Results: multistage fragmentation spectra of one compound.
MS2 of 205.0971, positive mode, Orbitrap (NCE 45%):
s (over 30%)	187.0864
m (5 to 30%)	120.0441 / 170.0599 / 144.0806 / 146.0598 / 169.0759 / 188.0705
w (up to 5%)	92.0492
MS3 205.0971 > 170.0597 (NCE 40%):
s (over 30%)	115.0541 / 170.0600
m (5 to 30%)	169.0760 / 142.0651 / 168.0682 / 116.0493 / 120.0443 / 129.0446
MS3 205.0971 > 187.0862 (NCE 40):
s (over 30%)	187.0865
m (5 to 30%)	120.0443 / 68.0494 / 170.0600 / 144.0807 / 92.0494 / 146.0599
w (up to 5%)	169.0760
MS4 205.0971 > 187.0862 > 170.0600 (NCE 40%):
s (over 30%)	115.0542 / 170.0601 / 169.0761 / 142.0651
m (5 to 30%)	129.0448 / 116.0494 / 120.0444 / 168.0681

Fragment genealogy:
C11H13N2O2+ -(H5NO)-> C11H8NO+
C11H13N2O2+ -(H2O)-> C11H11N2O+ -(H3N)-> C11H8NO+
Adduct: [M+H]+
Formula: C11H12N2O2
Class: Diazanaphthalenes
Np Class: Alkaloids; Anthranilic acid alkaloids
Smiles: n1c(CCCO)nc(O)c2ccccc12
Name: Pegamine
Main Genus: Peganum
